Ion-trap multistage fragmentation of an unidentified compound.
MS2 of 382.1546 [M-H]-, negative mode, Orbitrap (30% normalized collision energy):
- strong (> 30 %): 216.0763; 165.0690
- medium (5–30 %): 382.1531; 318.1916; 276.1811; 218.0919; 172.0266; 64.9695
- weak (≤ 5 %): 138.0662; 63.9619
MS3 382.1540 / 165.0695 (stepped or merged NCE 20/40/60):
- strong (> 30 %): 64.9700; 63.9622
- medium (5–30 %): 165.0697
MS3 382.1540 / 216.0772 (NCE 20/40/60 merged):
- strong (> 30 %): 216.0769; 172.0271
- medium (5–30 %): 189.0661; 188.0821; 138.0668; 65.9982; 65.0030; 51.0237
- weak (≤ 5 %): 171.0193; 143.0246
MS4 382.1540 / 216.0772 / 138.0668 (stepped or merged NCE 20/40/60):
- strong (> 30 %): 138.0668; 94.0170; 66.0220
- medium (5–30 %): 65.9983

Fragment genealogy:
C16H24N5O4S-, minus C11H11N3O2 gives C5H13N2O2S-
Which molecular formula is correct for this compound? C16H25N5O4S
Assigned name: 5-(4-{[3-(DIMETHYLAMINO)PROPYL]SULFAMOYL}-5-METHYLFURAN-2-YL)-N,N-DIMETHYL-1H-PYRAZOLE-4-CARBOXAMIDE
Structure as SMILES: N(CCCN(C)C)S(=O)(=O)c1cc(-c2[nH]ncc2C(=O)N(C)C)oc1C
